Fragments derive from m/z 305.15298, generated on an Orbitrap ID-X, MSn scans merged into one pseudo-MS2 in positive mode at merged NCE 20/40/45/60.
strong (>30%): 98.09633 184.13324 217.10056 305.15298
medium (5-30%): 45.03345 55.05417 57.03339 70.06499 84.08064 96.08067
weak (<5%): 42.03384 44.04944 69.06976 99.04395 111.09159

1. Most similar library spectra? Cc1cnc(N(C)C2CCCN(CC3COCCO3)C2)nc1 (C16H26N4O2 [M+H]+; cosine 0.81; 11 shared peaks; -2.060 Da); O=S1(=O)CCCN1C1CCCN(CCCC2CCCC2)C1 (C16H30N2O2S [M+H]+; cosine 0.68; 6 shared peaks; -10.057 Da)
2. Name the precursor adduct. [M+H]+
3. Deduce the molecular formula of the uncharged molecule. C13H24N2O4S
4. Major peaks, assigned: 217.10056 C9H17N2O2S+, 184.13324 C10H18NO2+, 98.09633 C6H12N+, 84.08064 C5H10N+, 55.05417 C4H7+
5. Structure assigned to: N-{1-[(1,4-dioxan-2-yl)methyl]piperidin-3-yl}cyclopropanesulfonamide
6. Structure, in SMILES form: C1COC(CN2CCCC(NS(=O)(=O)C3CC3)C2)CO1
